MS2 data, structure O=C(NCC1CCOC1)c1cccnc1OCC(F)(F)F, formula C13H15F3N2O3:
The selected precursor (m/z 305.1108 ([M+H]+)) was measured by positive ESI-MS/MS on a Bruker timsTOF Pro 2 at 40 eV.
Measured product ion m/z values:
{96.025, 8}, {124.020, 4}, {176.032, 15} [C7H5F3NO+], {184.021, 6}, {204.028, 100} [C8H5F3NO2+]
